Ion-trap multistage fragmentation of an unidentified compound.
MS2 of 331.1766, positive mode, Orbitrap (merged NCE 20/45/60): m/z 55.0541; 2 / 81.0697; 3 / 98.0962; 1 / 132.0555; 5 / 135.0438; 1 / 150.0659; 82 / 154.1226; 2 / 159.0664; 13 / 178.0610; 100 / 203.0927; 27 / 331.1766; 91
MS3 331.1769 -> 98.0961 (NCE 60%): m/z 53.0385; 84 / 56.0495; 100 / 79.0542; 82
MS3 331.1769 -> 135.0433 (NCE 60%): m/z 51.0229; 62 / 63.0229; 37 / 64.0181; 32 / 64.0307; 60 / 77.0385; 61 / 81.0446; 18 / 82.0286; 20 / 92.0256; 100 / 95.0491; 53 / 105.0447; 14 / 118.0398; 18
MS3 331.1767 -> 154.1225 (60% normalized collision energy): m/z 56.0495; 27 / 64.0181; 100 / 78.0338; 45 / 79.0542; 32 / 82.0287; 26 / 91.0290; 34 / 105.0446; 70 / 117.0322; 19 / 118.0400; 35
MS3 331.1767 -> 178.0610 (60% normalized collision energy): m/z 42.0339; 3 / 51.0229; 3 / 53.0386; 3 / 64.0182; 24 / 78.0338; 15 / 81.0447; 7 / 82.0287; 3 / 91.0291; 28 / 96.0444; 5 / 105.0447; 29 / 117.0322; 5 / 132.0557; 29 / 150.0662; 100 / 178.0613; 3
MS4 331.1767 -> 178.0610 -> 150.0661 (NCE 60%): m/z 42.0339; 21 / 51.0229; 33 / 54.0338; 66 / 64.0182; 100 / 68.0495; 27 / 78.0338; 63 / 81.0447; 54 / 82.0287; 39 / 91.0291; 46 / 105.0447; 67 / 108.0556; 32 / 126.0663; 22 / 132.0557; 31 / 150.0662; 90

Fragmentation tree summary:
C17H23N4O3+ -(C11H11N3O3)-> C6H12N+
C17H23N4O3+ -(C9H16N4O)-> C8H7O2+
C17H23N4O3+ -(C8H7N3O2)-> C9H16NO+
Q: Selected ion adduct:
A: [M+H]+
Q: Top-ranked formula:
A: C17H22N4O3
Q: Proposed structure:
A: Cn1cnc2c(C(=O)N3CCOCC4(CCOCC4)C3)ccnc21
Q: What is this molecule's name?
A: 11-{3-methyl-3H-imidazo[4,5-b]pyridine-7-carbonyl}-3,8-dioxa-11-azaspiro[5.6]dodecane
